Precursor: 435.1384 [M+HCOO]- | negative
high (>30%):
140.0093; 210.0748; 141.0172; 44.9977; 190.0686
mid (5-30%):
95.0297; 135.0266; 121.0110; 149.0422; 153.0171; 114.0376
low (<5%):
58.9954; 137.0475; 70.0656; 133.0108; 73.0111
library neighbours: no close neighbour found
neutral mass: 390.1413
candidate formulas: C20H23FN2O3S (-2.9 ppm), C10H19ClF4N10 (-4.3 ppm), C13H23FN8OS2 (-4.7 ppm); 71 CHNOPSFCl formulas within 5 ppm
formula: C20H23FN2O3S
precursor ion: C21H24FN2O5S-
groups: methoxy; urea; thioether; benzene ring; aryl fluoride
smiles: C1CN(C(=O)Nc2ccc(OC)c(OC)c2)CCC(c2ccccc2F)S1
instrument: Orbitrap ID-X
collision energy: NCE 60
